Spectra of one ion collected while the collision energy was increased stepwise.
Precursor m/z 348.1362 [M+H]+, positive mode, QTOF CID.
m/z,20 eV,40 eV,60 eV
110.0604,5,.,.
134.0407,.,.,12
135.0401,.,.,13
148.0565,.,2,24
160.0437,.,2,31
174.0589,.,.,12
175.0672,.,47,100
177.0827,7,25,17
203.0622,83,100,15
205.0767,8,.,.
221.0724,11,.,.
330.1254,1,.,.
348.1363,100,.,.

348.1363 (C17H19FN3O4+) dominates at low energy and 175.0672 (C10H8FN2+) at high energy.
{"fragments": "203.0622 C11H8FN2O+; 177.0827 C10H10FN2+; 175.0672 C10H8FN2+; 174.0589 C10H7FN2+; 160.0437 C9H5FN2+", "formula": "C17H18FN3O4", "smiles": "Cc1nc2cc(F)cc(C(=O)N3CCOC(CC(=O)O)C3)c2nc1C"}
